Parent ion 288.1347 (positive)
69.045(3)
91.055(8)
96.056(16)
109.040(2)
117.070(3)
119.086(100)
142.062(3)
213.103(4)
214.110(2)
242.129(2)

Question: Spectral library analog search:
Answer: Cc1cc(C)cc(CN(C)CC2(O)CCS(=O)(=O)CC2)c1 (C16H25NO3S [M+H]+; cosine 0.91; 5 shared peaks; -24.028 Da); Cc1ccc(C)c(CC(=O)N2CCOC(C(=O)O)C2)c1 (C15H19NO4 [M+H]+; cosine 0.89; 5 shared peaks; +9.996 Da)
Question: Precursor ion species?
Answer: [M+H]+
Question: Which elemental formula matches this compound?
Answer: C15H17N3O3
Question: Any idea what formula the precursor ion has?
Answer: C15H18N3O3+
Question: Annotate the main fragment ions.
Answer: 213.103 C13H13N2O+, 119.086 C9H11+, 117.070 C9H9+, 96.056 C4H6N3+, 91.055 C7H7+, 69.045 C3H5N2+
Question: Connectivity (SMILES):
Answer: Cc1cc(C)cc(CC(=O)Nc2cnn(CC(=O)O)c2)c1
Question: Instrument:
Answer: Bruker timsTOF Pro 2
Question: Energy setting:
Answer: 40 eV
Question: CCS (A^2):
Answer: 177.8
